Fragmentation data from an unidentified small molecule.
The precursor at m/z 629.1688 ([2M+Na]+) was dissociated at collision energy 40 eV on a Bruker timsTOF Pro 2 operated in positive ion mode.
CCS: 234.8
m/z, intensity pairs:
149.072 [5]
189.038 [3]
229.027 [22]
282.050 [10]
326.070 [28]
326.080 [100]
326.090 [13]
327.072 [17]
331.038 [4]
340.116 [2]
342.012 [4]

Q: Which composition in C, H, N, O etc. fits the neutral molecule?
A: C16H14FNO4
Q: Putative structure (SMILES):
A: O=C(O)C1CCCN1C(=O)c1ccc(-c2ccccc2F)o1
Q: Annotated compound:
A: 1-[5-(2-fluorophenyl)furan-2-carbonyl]pyrrolidine-2-carboxylic acid
